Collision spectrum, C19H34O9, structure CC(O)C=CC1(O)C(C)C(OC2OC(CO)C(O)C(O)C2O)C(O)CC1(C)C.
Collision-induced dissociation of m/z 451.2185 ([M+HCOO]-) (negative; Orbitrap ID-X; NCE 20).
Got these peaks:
Mz 405.2109 Int 100,
Mz 44.9978 Int 79,
Mz 179.0557 Int 35,
Mz 89.0242 Int 20,
Mz 161.0456 Int 16,
Mz 119.0348 Int 14,
Mz 451.2189 Int 13,
Mz 101.0243 Int 11
